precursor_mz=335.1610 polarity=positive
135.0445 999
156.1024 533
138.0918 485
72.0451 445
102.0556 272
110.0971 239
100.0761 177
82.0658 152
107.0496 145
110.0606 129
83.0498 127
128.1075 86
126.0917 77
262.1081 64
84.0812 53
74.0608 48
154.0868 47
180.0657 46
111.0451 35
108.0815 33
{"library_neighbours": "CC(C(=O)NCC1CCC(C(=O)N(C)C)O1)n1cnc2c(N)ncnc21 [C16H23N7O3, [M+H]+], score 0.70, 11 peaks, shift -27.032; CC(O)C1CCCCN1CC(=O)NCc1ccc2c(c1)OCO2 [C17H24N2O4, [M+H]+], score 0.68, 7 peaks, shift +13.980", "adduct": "[M+H]+", "neutral_mass": "334.1529", "formula": "C17H22N2O5", "fragments": "156.1024 C8H14NO2+; 138.0918 C8H12NO+; 135.0445 C8H7O2+; 110.0971 C7H12N+; 102.0556 C4H8NO2+; 100.0761 C5H10NO+; 82.0658 C5H8N+; 72.0451 C3H6NO+", "smiles": "CN(C)C(=O)C1CCC(CNC(=O)C2COc3ccccc3O2)O1", "instrument": "Bruker timsTOF Pro 2", "collision_energy": "40 eV", "ccs": "177.6"}
